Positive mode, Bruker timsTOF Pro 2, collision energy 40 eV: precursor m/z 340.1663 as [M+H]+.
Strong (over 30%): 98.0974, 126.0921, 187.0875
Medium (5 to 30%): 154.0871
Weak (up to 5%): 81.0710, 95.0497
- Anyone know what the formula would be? C19H21N3O3
- Can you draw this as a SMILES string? O=C(CN1CCCCCC1=O)Nc1cnccc1Oc1ccccc1
